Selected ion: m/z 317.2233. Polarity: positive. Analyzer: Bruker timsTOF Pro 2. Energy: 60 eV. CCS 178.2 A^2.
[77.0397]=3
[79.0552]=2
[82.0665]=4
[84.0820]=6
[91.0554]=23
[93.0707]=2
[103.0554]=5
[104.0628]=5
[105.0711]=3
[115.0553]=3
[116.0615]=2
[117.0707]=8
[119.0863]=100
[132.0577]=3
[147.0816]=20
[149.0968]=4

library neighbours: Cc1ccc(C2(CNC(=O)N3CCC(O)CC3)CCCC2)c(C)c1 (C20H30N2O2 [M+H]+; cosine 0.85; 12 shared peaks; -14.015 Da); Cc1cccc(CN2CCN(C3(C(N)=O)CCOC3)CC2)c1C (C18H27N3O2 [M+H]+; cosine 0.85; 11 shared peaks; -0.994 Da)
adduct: [M+H]+
formula: C19H28N2O2
smiles: Cc1cc2c(cc1C)OC(C(=O)NCC1CCN(C(C)C)C1)C2
